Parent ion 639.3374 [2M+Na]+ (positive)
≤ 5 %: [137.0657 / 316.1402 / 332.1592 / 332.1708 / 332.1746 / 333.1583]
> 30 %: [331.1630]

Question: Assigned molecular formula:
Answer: C16H24N2O4
Question: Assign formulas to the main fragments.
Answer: 331.1630 C16H24N2NaO4+
Question: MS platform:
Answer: Bruker timsTOF Pro 2
Question: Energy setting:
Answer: 40 eV
Question: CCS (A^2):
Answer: 244.4
